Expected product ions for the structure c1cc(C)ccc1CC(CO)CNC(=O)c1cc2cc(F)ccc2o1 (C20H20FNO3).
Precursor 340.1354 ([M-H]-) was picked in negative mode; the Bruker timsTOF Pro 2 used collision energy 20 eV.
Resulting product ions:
mz: 135.026, y: 0.37
mz: 147.082, y: 1.00
mz: 204.098, y: 0.06
mz: 204.104, y: 0.19
mz: 340.135, y: 0.65
